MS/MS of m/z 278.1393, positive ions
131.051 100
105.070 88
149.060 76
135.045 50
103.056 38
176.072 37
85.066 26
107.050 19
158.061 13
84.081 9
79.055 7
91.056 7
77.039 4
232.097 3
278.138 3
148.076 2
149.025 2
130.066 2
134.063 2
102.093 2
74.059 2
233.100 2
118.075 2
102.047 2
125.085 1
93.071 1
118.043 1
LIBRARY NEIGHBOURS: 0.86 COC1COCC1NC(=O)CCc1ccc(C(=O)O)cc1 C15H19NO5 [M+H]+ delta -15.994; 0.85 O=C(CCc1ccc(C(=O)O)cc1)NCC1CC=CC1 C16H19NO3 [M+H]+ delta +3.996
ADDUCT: [M+H]+
CANDIDATE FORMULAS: C15H19NO4 (+2.2 ppm), C9H20N5O3P (+5.9 ppm), C10H19F4NO3 (+6.9 ppm), C12H23NO4S (-9.9 ppm); 16 CHNOPSFCl formulas within 10 ppm
FORMULA: C15H19NO4
GROUPS: carboxylic acid, amide, benzene ring
SMILES: CC1(NC(=O)CCc2ccc(C(=O)O)cc2)CCOC1
INSTRUMENT: Bruker timsTOF Pro 2
COLLISION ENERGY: 40 eV
